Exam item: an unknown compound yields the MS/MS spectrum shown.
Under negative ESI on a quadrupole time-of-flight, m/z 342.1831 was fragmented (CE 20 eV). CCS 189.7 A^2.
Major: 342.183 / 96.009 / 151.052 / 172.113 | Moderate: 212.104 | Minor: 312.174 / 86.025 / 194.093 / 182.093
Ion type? [M-H]-. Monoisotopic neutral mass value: 343.1896. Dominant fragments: 312.174 C18H22N3O2-; 212.104 C9H14N3O3-; 172.113 C12H14N-; 151.052 C7H7N2O2-; 96.009 C4H2NO2-. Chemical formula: C19H25N3O3. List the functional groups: alcohol; urea; benzene ring. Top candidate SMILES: CCc1cc(CNC(=O)N(CCO)C2CCCc3ccccc32)on1.
